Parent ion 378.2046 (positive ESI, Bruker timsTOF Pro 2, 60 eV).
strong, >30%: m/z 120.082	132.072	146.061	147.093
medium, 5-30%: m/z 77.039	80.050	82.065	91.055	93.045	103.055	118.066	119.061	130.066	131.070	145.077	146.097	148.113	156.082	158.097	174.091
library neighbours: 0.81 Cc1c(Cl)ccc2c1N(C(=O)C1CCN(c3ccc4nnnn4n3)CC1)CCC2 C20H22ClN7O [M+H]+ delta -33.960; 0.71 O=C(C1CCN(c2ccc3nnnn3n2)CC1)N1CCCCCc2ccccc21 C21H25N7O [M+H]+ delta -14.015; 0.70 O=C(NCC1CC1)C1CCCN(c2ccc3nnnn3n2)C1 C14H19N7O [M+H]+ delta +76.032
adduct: [M+H]+
candidate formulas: C20H23N7O (+2.4 ppm), C10H29FN7O5P (+5.7 ppm), C19H27N3O5 (+6.0 ppm), C17H27N7OS (-6.5 ppm); 52 CHNOPSFCl formulas within 10 ppm
formula: C20H23N7O
smiles: N1(c2ccc3nnnn3n2)CCC(C(=O)N2CCCc3cccc(C)c32)CC1
